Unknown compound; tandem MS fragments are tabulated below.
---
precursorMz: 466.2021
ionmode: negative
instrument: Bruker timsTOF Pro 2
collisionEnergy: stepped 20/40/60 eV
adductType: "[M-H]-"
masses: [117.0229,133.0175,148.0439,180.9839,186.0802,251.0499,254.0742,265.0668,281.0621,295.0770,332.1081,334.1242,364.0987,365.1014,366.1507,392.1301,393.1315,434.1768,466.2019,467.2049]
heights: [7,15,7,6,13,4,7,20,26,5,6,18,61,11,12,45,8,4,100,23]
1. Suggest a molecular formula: C22H33N3O6S
2. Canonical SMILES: COc1ccc(S(=O)(=O)N2CCCCC2)cc1NC(=O)C1CCCN1C(=O)OC(C)(C)C
